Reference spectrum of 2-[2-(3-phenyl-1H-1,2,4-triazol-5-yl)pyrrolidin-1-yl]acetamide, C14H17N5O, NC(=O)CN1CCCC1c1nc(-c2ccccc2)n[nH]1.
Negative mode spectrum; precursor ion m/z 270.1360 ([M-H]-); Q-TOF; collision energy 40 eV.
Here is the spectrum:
TALL (30-100%): [158.072	170.072	183.080	184.087	196.088	225.114]
MEDIUM (5-30%): [157.064	182.060	194.072	197.084	211.099	213.115	227.130]
SHORT (0-5%): [169.052	198.104	199.099	209.083	223.098]
Collision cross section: 167.4
